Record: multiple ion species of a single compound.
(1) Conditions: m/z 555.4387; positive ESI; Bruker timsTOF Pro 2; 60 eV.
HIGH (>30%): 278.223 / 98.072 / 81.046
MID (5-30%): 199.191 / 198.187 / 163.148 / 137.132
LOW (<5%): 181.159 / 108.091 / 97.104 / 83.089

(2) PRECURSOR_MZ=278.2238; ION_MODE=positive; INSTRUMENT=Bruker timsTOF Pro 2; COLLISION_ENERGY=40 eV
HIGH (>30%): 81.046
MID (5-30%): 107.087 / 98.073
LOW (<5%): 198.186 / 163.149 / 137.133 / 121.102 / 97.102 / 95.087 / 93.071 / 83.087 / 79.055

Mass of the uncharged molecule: 277.2157 from 555.4387 as [2M+H]+, 277.2165 from 278.2238 as [M+H]+.
Deduce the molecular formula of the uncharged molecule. C16H27N3O. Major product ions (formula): from the [M+H]+ precursor, 198.186 C12H24NO+, 107.087 C8H11+, 98.073 C4H8N3+, 97.102 C7H13+, 81.046 C4H5N2+. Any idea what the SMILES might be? CC(C)(C)C1CCC(CC(=O)NCc2ncc[nH]2)CC1.
